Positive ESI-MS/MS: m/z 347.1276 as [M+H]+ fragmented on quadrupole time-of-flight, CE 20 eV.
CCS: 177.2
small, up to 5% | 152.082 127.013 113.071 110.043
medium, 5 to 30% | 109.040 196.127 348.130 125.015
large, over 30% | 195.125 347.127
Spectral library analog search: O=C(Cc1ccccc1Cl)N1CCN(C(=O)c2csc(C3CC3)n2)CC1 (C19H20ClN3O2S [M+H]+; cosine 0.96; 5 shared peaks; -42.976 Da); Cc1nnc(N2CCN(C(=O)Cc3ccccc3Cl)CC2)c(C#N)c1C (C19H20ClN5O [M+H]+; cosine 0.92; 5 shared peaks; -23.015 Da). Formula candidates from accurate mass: C17H19ClN4O2 (+1.9 ppm), C13H17F3N6S (+4.5 ppm), C11H21ClF2N4O4 (-4.7 ppm); 89 CHNOPSFCl formulas within 10 ppm. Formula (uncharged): C17H19ClN4O2. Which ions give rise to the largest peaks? 195.125 C9H15N4O+; 152.082 C7H10N3O+; 125.015 C7H6Cl+; 109.040 C5H5N2O+. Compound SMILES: Cn1nccc1C(=O)N1CCN(C(=O)Cc2ccccc2Cl)CC1.
